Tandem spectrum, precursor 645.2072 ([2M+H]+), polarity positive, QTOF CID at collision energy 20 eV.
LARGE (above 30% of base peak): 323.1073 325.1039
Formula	C15H16ClFN4O
